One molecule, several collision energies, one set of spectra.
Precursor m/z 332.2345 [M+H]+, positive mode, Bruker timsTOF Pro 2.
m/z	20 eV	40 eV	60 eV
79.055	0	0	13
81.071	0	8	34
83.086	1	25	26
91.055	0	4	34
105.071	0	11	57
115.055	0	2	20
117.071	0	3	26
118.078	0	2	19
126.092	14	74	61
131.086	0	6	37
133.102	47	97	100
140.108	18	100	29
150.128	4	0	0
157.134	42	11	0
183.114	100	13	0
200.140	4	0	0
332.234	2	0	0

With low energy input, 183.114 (C9H15N2O2+) is the prominent product ion; with high energy input, 133.102 (C10H13+) is.
- Which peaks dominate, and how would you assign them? 183.114 C9H15N2O2+; 157.134 C8H17N2O+; 140.108 C8H14NO+; 133.102 C10H13+; 131.086 C10H11+; 126.092 C7H12NO+; 118.078 C9H10+; 117.071 C9H9+
- Which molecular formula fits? C19H29N3O2
- SMILES: CNC(=O)C1CCC(NC(=O)NC(C)c2cc(C)cc(C)c2)CC1
